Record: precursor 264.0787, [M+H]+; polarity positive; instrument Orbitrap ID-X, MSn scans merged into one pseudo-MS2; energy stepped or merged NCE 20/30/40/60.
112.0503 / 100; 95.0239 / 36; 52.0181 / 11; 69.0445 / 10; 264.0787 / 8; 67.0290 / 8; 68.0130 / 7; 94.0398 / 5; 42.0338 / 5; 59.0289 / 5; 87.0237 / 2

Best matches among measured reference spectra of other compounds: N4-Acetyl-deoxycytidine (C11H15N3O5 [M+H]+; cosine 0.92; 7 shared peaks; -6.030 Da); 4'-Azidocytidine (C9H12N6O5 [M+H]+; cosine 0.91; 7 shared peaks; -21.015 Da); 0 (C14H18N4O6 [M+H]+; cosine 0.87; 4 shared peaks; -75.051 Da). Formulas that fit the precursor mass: C9H11F2N3O4 (-1.3 ppm), C7H14ClN7S (-2.2 ppm), C10H12F3N3S (+3.9 ppm); 14 CHNOPSFCl formulas within 5 ppm. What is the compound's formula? C9H11F2N3O4. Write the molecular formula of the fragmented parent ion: C9H12F2N3O4+. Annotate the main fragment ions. 112.0503 C4H6N3O+, 95.0239 C4H3N2O+, 94.0398 C4H4N3+, 69.0445 C3H5N2+, 67.0290 C3H3N2+, 59.0289 C3H4F+. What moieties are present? alcohol, pyrimidine. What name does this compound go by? gemcitabine. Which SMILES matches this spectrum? Nc1ccn(C2OC(CO)C(O)C2(F)F)c(=O)n1. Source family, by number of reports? Trichocomaceae.
